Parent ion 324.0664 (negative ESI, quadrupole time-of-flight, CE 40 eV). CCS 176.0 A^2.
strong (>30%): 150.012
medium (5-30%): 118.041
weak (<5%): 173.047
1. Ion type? [M-H]-
2. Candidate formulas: C16H12ClN5O (+2.0 ppm), C17H7N7O (+7.6 ppm), C10H19N3O5S2 (-9.0 ppm); 74 CHNOPSFCl formulas within 10 ppm
3. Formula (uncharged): C16H12ClN5O
4. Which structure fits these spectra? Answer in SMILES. O=C(NCc1nnc2ccccn12)c1[nH]c2ccccc2c1Cl
